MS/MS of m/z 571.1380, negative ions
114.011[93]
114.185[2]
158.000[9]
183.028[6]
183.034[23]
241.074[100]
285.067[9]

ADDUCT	[2M-H]-
FORMULA	C12H15ClN2O4
GROUPS	carboxylic acid, amide, morpholine, aryl chloride
SMILES	Cn1cc(Cl)cc1C(=O)N1CCOCC1CC(=O)O
NAME	2-[4-(4-chloro-1-methyl-1H-pyrrole-2-carbonyl)morpholin-3-yl]acetic acid
INSTRUMENT	Bruker timsTOF Pro 2
COLLISION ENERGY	60 eV
CCS	220.6
